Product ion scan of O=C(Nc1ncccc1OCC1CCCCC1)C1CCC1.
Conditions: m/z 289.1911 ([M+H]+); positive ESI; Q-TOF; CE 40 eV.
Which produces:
big peaks: 111.056 | mid-size peaks: 147.056, 175.087, 193.098 | small peaks: 94.030, 165.067
